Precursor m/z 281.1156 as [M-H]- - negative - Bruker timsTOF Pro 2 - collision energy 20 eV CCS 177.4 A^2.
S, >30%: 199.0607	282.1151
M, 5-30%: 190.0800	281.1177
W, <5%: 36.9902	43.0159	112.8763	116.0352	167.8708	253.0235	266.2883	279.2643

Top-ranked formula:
C14H14N6O
Label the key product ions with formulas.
199.0607 C10H7N4O-
Q: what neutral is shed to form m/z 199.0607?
C4H6N2
Count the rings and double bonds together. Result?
11
What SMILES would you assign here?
O=C(Nc1cccc(-c2n[nH]c(C)n2)c1)c1cnn(C)c1
